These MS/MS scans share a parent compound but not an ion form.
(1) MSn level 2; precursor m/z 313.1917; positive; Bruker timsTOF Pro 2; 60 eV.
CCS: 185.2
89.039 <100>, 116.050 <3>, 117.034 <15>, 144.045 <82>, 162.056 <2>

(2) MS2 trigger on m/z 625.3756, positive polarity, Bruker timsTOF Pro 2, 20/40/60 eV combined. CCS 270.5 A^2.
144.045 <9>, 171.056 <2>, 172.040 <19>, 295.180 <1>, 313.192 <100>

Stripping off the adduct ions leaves 312.1844 from 313.1917 as [M+H]+, 312.1842 from 625.3756 as [2M+H]+.
FORMULA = C19H24N2O2
FRAGMENTS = from the [2M+H]+ precursor, 313.192 C19H25N2O2+; 172.040 C10H6NO2+; 144.045 C9H6NO+
SMILES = O=C(NCCCC1CCCCC1)c1cc2ccccc2c(=O)[nH]1
